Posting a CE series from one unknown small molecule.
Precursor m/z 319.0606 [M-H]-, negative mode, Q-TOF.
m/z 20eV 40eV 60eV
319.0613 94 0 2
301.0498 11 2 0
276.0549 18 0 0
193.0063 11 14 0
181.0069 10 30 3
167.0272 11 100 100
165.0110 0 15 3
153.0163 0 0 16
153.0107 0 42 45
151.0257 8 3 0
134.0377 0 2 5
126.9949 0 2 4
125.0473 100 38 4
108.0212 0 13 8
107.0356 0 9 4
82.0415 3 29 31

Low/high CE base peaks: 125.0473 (C4H5N4O-) / 167.0272 (C9H8ClO-).
fragments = 301.0498 C14H10ClN4O2-; 276.0549 C13H11ClN3O2-; 193.0063 C10H6ClO2-; 181.0069 C9H6ClO2-; 167.0272 C9H8ClO-; 165.0110 C9H6ClO-; 153.0107 C8H6ClO-; 125.0473 C4H5N4O-
formula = C14H13ClN4O3
smiles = NC(=O)c1[nH]ncc1NC(=O)C1COc2ccc(Cl)cc2C1
